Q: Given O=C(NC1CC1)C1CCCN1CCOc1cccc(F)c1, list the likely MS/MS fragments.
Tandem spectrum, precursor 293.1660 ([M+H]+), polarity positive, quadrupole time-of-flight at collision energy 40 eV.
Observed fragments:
# major (> 30 %)
208.1137
# moderate (5–30 %)
96.0814 97.0890 139.0563
# minor (≤ 5 %)
82.0656 109.0456 111.0610
